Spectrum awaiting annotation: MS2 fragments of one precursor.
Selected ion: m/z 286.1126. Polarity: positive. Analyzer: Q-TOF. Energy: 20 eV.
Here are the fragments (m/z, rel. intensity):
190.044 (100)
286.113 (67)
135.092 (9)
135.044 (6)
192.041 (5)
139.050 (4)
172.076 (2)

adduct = [M+H]+
formula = C14H15N5S
name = 3,5-dimethyl-1-(1-{thieno[2,3-d]pyrimidin-4-yl}azetidin-3-yl)-1H-pyrazole
smiles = Cc1cc(C)n(C2CN(c3ncnc4sccc34)C2)n1
